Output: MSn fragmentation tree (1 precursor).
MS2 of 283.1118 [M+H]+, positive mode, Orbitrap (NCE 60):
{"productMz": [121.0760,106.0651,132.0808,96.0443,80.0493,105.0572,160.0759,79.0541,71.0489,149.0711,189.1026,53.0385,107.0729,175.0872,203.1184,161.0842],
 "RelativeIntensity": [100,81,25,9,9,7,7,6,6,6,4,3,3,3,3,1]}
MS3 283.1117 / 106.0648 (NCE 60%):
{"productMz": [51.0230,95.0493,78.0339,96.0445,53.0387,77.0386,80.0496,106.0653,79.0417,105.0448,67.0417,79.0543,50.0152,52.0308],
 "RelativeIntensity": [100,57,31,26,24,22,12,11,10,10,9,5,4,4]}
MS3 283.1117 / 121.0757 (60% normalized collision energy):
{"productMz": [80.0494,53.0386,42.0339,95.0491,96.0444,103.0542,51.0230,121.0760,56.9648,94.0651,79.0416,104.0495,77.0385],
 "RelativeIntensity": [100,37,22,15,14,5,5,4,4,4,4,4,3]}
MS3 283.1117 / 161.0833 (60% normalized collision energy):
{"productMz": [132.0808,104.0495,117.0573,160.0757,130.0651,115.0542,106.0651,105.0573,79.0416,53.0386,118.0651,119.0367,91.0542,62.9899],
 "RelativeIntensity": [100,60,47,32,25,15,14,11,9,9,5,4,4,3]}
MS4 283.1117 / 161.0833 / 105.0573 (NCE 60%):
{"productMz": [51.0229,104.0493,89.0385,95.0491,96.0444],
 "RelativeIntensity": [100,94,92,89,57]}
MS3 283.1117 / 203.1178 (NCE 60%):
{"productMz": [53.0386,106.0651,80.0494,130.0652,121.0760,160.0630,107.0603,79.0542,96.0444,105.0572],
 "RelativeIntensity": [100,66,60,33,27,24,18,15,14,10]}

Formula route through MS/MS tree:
C13H19N2O3S+, minus C6H11NO3S gives C7H8N+
C13H19N2O3S+, minus C6H10O3S gives C7H9N2+
C13H19N2O3S+, minus C3H8NO2S gives C10H11NO+, minus C3H4O gives C7H7N+
C13H19N2O3S+, minus CH4O2S gives C12H15N2O+
State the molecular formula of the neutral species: C13H18N2O3S. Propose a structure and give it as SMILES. CC(NC(=O)C1(S(C)(=O)=O)CCC1)c1cccnc1.
